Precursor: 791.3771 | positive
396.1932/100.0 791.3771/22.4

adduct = [2M+H]+
formula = C22H25N3O4
precursor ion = C44H51N6O8+
fragments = 396.1932 C22H26N3O4+
instrument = Bruker timsTOF Pro 2
collision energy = 20 eV
ccs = 268.2
